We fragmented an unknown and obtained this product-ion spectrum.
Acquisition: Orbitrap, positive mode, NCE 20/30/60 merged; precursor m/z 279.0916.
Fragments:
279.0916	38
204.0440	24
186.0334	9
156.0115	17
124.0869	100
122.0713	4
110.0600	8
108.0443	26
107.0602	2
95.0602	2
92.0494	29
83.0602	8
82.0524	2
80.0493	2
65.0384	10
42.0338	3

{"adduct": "[M+H]+", "neutral_mass": "278.0837", "formula": "C12H14N4O2S", "name": "Sulfisomidine", "smiles": "Cc1cc(NS(=O)(=O)c2ccc(N)cc2)nc(C)n1"}
